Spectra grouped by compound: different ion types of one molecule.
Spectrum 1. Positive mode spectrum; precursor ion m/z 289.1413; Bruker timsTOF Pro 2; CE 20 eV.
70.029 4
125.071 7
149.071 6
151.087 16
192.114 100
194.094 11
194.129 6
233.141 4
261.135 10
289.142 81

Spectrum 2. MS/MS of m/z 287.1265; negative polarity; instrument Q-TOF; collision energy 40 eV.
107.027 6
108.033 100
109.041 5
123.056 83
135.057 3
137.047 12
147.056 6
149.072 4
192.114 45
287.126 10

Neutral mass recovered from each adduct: 288.1340 from 289.1413 as [M+H]+; 288.1338 from 287.1265 as [M-H]-.
Which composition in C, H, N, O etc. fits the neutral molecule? C13H16N6O2. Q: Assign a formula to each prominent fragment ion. from the [M-H]- precursor, 192.114 C10H14N3O-, 147.056 C8H7N2O-, 137.047 C5H5N4O-, 123.056 C6H7N2O-, 107.027 C5H3N2O-. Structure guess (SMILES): COc1ccnc(N2CCN(C(=O)c3c[nH]nn3)CC2)c1.
